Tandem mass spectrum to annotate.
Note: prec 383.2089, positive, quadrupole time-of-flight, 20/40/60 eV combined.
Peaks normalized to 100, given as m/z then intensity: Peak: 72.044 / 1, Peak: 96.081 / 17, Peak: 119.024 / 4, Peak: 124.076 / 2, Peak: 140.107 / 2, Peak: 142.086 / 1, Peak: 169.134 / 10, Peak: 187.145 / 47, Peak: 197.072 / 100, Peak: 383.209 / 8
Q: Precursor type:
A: [M+H]+
Q: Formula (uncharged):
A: C21H26N4O3
Q: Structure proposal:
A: CN(C)C(=O)CC1(O)CCCN(C(=O)Nc2ccnc(-c3ccccc3)c2)C1
